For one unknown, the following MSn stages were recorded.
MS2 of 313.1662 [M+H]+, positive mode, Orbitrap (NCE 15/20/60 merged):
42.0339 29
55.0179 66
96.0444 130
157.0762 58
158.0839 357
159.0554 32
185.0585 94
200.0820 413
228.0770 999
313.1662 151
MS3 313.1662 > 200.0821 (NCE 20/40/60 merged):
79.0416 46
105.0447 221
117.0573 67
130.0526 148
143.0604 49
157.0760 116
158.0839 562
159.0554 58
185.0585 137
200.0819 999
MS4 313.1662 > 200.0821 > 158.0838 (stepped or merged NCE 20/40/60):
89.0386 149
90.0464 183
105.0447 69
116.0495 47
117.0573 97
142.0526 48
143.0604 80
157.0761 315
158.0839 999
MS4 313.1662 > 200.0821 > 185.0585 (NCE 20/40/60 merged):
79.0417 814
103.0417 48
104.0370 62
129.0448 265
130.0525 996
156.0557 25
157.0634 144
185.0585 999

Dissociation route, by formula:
C17H21N4O2+ -(C6H11NO)-> C11H10N3O+ -(CNO)-> C10H10N2+
C17H21N4O2+ -(C6H11NO)-> C11H10N3O+ -(CH3)-> C10H7N3O+
Formula: C17H20N4O2
Smiles: n1c(-c2cccnc2)[nH]c(=O)c(CC(=O)NC(C)C2CC2)c1C
